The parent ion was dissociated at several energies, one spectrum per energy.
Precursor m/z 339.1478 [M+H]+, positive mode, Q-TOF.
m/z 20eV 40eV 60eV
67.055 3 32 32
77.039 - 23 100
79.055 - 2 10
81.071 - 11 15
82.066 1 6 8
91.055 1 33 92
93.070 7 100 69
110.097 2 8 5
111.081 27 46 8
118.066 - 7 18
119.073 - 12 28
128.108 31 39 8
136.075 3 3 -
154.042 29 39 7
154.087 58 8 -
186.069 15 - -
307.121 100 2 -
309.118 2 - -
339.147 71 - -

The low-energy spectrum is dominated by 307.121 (C16H20ClN2O2+), the high-energy spectrum by 77.039 (C6H5+).
Annotated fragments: 307.121 C16H20ClN2O2+, 186.069 C9H13ClNO+, 154.087 C8H12NO2+, 154.042 C8H9ClN+, 128.108 C7H14NO+, 119.073 C8H9N+, 118.066 C8H8N+, 111.081 C7H11O+
Candidate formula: C17H23ClN2O3
Assigned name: N-[2-(3-chlorophenyl)-2-methoxyethyl]-2-(hydroxymethyl)-7-azabicyclo[2.2.1]heptane-7-carboxamide
Give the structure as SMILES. COC(CNC(=O)N1C2CCC1C(CO)C2)c1cccc(Cl)c1
